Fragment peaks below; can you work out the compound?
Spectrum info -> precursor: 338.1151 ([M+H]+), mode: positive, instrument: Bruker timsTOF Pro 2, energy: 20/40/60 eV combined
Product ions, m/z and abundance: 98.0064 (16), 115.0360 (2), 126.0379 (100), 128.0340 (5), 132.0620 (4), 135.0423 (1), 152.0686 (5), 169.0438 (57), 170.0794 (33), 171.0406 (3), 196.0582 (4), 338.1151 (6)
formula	C13H18F3N3O2S
smiles	CCC(NC(=O)N1CCC(O)(C(F)(F)F)CC1)c1nccs1
